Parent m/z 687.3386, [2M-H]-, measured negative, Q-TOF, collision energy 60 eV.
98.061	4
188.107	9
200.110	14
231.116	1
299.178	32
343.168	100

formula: C19H24N2O4
precursor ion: C38H47N4O8-
smiles: c1cc(CN2CCCCC2=O)ccc1C(=O)N1CCC(C(=O)O)CC1
